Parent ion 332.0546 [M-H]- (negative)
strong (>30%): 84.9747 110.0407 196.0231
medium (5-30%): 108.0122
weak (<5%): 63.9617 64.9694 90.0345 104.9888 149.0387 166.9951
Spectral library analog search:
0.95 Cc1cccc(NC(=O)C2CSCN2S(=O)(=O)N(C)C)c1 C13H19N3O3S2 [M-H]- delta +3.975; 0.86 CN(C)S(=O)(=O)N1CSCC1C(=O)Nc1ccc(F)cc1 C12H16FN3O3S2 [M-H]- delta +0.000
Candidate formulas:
C10H10F3N7OS (-0.3 ppm), C12H16FN3O3S2 (+0.5 ppm), C20H12FNOS (-1.5 ppm), C13H17FNO4PS (+5.7 ppm); 87 CHNOPSFCl formulas within 10 ppm
What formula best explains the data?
C12H16FN3O3S2
Formula, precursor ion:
C12H15FN3O3S2-
Which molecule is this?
3-(dimethylsulfamoyl)-N-(3-fluorophenyl)-1,3-thiazolidine-4-carboxamide
Structure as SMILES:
N(C)(C)S(=O)(=O)N1CSCC1C(=O)Nc1cccc(F)c1
Instrument:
Bruker timsTOF Pro 2
Energy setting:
40 eV
CCS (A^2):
169.2
